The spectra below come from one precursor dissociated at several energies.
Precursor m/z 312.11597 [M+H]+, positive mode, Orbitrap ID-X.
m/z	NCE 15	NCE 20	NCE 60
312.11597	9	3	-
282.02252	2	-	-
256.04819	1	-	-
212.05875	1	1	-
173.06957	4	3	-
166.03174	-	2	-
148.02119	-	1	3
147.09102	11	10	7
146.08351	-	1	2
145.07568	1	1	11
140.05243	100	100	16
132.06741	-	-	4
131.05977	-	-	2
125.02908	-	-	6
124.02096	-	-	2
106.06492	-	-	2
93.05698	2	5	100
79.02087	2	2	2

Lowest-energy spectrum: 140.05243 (C7H10NS+) on top. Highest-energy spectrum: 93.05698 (C6H7N+) on top.
Q: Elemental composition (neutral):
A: C17H17N3OS
Q: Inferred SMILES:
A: CSc1ccccc1NC(=O)Nc1cn(C)c2ccccc12
